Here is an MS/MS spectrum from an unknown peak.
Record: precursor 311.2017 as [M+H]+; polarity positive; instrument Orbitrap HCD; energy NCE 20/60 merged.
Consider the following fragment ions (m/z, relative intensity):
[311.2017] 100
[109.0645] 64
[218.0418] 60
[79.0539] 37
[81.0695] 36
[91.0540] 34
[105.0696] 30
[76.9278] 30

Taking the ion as [M+H]+, the neutral mass is 311.2017 - 1.0073 = 310.1944 Da.
Entry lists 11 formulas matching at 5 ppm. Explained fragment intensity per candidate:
C18H27FO3 0.0 ppm, 69%
C16H29F3S +0.7 ppm, 12%
C14H26N6S +1.5 ppm, 47%
C21H26O2 +3.7 ppm, 69%
Parsimony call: C21H26O2 (+3.7 ppm, RDBE 9) beats C18H27FO3, which covers the fragments equally but needs more heteroatom kinds.
Interpreting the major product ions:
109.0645 C7H9O+, loss of C14H18O
105.0696 C8H9+, loss of C13H18O2
91.0540 C7H7+, loss of C14H20O2
81.0695 C6H9+, loss of C15H18O2
79.0539 C6H7+, loss of C15H20O2
Structural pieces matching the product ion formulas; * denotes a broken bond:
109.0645 *CC1=CC(=O)CCC1*
Result: Gestodene | C21H26O2 | C#CC1(O)C=CC2C3CCC4=CC(=O)CCC4C3CCC21CC
